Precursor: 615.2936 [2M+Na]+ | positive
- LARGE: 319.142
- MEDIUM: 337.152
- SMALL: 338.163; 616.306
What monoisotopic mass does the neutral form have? 296.1525
From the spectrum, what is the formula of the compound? C18H20N2O2
Determine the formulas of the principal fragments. 319.142 C18H20N2NaO2+
Which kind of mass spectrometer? Bruker timsTOF Pro 2
Energy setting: 20/40/60 eV combined
Collision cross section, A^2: 266.5
